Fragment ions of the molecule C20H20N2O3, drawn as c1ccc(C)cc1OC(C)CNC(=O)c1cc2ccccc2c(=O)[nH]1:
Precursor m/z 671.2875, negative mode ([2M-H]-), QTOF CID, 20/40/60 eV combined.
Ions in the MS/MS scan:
{"ms2": [[107.0503, 100, "C7H7O-"], [144.0471, 3, "C9H6NO-"], [227.0814, 43, "C13H11N2O2-"], [227.0863, 7], [335.1386, 99, "C20H19N2O3-"]]}
